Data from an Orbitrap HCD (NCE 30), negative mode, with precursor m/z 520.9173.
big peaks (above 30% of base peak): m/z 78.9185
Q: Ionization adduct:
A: [M-H]-
Q: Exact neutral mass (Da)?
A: 521.9248
Q: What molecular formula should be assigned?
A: C20H16Br2N2O3S
Q: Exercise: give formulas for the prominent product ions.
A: 78.9185 Br-
Q: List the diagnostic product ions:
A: 78.9185 = bromide
Q: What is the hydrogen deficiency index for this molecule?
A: 13
Q: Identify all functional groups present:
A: amide; sulfonamide; benzene ring; aryl bromide
Q: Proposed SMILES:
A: O=C(Nc1ccc(Br)cc1)c1ccc(Br)c(S(=O)(=O)NCc2ccccc2)c1
Q: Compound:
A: RS-1
